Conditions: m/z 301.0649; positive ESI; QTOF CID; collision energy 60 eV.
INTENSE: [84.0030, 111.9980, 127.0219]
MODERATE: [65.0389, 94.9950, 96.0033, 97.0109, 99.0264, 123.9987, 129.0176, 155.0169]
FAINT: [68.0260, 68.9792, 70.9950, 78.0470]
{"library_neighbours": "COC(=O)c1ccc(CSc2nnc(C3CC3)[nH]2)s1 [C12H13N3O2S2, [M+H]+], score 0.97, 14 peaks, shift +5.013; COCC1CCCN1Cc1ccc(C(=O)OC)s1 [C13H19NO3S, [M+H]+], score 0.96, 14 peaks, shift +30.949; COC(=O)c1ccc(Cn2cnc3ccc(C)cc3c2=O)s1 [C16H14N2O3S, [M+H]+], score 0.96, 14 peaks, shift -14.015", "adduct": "[M+H]+", "formula": "C15H12N2O3S", "smiles": "COC(=O)c1ccc(Cn2cnc3ccccc3c2=O)s1"}
